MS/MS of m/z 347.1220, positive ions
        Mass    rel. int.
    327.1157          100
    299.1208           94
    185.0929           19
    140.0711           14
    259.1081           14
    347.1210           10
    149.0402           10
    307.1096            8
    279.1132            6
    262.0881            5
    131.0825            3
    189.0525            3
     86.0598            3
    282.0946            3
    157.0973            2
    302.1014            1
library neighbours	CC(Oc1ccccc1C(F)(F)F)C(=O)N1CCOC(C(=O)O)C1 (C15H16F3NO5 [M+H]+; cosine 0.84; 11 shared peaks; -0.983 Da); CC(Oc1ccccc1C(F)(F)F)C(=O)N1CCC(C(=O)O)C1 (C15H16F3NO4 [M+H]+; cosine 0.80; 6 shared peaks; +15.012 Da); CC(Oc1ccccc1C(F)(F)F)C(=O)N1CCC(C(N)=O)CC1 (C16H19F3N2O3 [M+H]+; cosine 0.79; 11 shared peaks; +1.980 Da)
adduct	[M+H]+
formula	C15H17F3N2O4
fragments	327.1157 C15H17F2N2O4+, 307.1096 C15H16FN2O4+, 279.1132 C14H16FN2O3+, 259.1081 C14H15N2O3+, 189.0525 C9H8F3O+, 149.0402 C9H6FO+, 140.0711 C7H10NO2+, 131.0825 C5H11N2O2+
neutral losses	FH (hydrogen fluoride) to 327.1157
smiles	CC(Oc1ccccc1C(F)(F)F)C(=O)N1CCOC(C(N)=O)C1
name	4-{2-[2-(trifluoromethyl)phenoxy]propanoyl}morpholine-2-carboxamide
instrument	Bruker timsTOF Pro 2
collision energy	20 eV
ccs	168.9
